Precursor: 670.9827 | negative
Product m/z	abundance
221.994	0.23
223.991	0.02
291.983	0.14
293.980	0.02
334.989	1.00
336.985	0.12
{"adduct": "[2M-H]-", "neutral_mass": "335.9947", "formula": "C12H8ClF3N2O2S", "instrument": "Bruker timsTOF Pro 2", "collision_energy": "20/40/60 eV combined", "ccs": "226.5"}
